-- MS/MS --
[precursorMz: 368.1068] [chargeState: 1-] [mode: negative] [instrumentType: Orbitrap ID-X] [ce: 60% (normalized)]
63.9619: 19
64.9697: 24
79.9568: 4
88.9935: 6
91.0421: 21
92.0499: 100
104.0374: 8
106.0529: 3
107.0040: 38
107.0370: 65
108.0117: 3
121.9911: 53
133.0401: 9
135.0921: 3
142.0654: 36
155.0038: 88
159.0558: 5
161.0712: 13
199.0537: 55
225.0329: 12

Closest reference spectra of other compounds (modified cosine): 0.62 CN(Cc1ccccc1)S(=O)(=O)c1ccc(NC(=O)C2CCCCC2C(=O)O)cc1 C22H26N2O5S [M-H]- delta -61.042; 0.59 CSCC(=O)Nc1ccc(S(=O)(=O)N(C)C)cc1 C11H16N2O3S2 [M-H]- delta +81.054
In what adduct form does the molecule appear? [M-H]-
Give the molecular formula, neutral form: C19H19N3O3S
What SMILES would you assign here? CCNS(=O)(=O)c1ccc(NC(=O)Nc2cccc3ccccc23)cc1
